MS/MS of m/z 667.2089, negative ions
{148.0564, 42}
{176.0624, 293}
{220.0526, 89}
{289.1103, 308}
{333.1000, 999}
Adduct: [2M-H]-
Formula: C15H15FN4O4
Precursor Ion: C30H29F2N8O8-
Fragments: 333.1000 C15H14FN4O4-, 176.0624 C9H7FN3-
Smiles: Cc1c(C(=O)N2CCOCC2C(=O)O)nnn1-c1ccc(F)cc1
Name: 4-[1-(4-fluorophenyl)-5-methyl-1H-1,2,3-triazole-4-carbonyl]morpholine-3-carboxylic acid
Instrument: Bruker timsTOF Pro 2
Collision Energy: 40 eV
Ccs: 242.7
